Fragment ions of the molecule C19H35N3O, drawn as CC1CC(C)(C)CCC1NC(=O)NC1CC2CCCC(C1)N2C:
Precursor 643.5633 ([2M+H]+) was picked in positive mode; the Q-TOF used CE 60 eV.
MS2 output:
138.1290: 11 "C9H16N+"
181.1346: 12 "C10H17N2O+"
291.2429: 2 "C18H31N2O+"
322.2861: 100 "C19H36N3O+"
Collision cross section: 274.7
